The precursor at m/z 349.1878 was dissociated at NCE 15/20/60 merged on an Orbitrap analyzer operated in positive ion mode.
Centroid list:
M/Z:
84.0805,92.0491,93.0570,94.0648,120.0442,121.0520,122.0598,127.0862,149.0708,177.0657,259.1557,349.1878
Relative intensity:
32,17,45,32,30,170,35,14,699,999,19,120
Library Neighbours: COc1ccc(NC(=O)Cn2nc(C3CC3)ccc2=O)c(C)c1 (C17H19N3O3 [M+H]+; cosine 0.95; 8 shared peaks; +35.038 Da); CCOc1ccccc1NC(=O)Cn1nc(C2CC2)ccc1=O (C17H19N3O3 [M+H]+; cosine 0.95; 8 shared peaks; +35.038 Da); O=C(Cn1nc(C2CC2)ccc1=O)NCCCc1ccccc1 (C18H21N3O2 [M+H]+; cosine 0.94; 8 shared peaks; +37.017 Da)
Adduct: [M+H]+
Neutral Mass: 348.1798
Candidate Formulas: C9H26ClFN8O3 (+1.4 ppm), C17H24N4O4 (+2.2 ppm), C15H21FN8O (-4.9 ppm); 19 CHNOPSFCl formulas within 5 ppm
Formula: C17H24N4O4
Smiles: n1c(C2CC2)ccc(=O)n1CC(=O)NC1CCN(C(=O)OCC)CC1
